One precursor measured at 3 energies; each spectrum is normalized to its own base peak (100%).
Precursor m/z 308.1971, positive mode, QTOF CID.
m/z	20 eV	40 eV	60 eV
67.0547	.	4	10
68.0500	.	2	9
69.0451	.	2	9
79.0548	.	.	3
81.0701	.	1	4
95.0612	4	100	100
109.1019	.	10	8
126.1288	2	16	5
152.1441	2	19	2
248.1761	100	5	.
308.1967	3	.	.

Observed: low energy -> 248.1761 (C14H22N3O+) base peak; high energy -> 95.0612 (C5H7N2+) base peak.
Q: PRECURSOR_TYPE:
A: [M+H]+
Q: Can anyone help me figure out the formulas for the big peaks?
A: 248.1761 C14H22N3O+; 152.1441 C10H18N+; 126.1288 C8H16N+; 95.0612 C5H7N2+
Q: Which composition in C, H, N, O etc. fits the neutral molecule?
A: C16H25N3O3
Q: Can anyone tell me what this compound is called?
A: methyl 4-ethyl-1-[2-(1H-pyrazol-1-yl)propanamido]cyclohexane-1-carboxylate
Q: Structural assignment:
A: CCC1CCC(NC(=O)C(C)n2cccn2)(C(=O)OC)CC1
